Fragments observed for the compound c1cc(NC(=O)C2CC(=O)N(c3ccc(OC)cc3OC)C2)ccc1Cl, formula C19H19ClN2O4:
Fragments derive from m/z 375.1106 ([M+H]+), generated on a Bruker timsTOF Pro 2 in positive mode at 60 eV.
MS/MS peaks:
  151.0630 / 100
  150.0554 / 73
  136.0397 / 53
  123.0680 / 15
  108.0445 / 12
  166.0866 / 9
  122.0602 / 6
  107.0730 / 6
CCS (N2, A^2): 193.8
